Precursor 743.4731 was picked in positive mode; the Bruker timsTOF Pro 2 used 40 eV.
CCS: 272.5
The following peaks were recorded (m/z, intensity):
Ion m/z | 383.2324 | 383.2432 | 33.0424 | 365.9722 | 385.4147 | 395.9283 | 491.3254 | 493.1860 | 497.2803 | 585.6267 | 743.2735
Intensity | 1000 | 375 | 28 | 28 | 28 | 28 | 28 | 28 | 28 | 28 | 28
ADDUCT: [2M+Na]+
FORMULA: C21H32N2O3
PRECURSOR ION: C42H64N4NaO6+
SMILES: CC(C)CC1COCCN1C(=O)NCC1(c2ccccc2)CCOCC1
